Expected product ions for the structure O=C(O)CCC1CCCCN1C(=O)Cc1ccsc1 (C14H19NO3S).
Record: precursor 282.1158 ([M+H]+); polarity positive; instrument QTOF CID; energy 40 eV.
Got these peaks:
81.071|3%
95.086|3%
97.011|33%
122.097|4%
123.081|3%
138.092|3%
140.108|100%
158.118|6%
CCS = 161.3
